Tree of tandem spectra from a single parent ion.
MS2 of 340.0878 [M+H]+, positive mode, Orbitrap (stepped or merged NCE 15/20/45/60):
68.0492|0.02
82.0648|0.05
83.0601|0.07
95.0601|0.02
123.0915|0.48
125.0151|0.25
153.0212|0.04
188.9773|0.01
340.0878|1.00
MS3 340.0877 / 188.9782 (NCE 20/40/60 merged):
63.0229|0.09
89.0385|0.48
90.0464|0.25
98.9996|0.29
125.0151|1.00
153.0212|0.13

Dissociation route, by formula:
C15H19ClN3O2S+, minus C8H13N3 gives C7H6ClO2S+
1. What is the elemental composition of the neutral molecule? C15H18ClN3O2S
2. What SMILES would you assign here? Cc1c(Cl)cccc1S(=O)(=O)N1CC(Cn2ccnc2C)C1
3. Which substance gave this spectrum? 1-{[1-(3-chloro-2-methylbenzenesulfonyl)azetidin-3-yl]methyl}-2-methyl-1H-imidazole
